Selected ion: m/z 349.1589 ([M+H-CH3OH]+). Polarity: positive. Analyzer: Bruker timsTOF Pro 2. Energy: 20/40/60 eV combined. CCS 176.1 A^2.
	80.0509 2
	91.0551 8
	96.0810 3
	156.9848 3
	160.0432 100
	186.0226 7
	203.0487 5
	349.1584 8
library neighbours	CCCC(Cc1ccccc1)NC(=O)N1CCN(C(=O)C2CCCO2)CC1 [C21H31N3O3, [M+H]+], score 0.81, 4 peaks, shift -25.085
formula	C19H28N2O4S
groups	sulfone; methoxy; urea; benzene ring; pyrrolidine
smiles	CCC(CCc1ccccc1)NC(=O)N1CC2C(OC)CS(=O)(=O)C2C1
